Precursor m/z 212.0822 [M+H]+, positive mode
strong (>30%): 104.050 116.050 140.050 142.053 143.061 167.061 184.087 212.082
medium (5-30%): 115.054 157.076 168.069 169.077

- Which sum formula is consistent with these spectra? C12H9N3O
- Precursor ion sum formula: C12H10N3O+
- Any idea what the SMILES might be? Cc1[nH]c(=O)c(C#N)cc1-c1ccncc1
- Exam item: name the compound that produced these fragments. milrinone
- Which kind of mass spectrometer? Orbitrap ID-X
- CE: 60% (normalized)
